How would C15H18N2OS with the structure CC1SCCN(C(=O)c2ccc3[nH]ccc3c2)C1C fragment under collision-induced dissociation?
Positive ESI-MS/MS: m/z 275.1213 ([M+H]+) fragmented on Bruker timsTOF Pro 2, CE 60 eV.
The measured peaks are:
1) mz:89.040 int:26
2) mz:116.050 int:100 C8H6N+
3) mz:144.045 int:10 C9H6NO+
CCS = 163.1
